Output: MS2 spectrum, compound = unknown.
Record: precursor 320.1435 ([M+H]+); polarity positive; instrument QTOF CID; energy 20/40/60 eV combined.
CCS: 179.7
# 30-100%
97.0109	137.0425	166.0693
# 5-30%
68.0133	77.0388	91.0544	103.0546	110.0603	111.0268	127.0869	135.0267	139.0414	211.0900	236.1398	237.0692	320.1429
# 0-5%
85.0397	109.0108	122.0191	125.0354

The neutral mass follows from [M+H]+ as 320.1435 - 1.0073 = 319.1362 Da.
Accurate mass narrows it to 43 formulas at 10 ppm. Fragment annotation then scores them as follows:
C13H22FN3O3S -1.2 ppm, 97%
C16H21N3O2S +2.4 ppm, 100%
C11H22ClN7S +5.1 ppm, 87%
C9H18FN9OS +7.3 ppm, 99%
Fragment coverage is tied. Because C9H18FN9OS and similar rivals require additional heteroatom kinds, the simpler C16H21N3O2S is chosen (+2.4 ppm; RDBE 8).
Identify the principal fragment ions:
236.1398 C12H18N3O2+, loss of C4H4S
166.0693 C9H12NS+, loss of C7H10N2O2
137.0425 C8H9S+, loss of C8H13N3O2
135.0267 C8H7S+, loss of C8H15N3O2
127.0869 C6H11N2O+, loss of C10H11NOS
111.0268 C6H7S+, loss of C10H15N3O2
110.0603 C6H8NO+, loss of C10H14N2OS
97.0109 C5H5S+, loss of C11H17N3O2
68.0133 C3H2NO+, loss of C13H20N2OS
Annotation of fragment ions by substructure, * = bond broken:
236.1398 *C1CCCN1CC(=O)Nc1cc(C(C)C)no1
166.0693 *CN1CCCC1c1cccs1
137.0425 *CCCC(*)c1cccs1
135.0267 *CCCC(*)c1cccs1
The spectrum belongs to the C16H21N3O2S compound CC(C)c1cc(NC(=O)CN2CCCC2c2cccs2)on1.
